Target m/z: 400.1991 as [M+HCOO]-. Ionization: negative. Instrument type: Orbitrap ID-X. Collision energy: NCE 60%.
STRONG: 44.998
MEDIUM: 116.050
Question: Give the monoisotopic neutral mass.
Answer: 355.2008
Question: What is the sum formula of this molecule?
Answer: C19H25N5O2
Question: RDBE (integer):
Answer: 10
Question: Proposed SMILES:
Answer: Cc1ccc(-c2nnn(CC(=O)NC3CCCC34CCOCC4)n2)cc1
